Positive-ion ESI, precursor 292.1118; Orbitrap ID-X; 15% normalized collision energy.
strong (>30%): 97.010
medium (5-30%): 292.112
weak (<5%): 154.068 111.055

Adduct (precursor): [M+H]+
What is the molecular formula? C14H17N3O2S
Q: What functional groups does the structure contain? amide; methoxy; thiophene; pyrimidine
Give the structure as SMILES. COc1nccc(C(=O)N(Cc2cccs2)C(C)C)n1
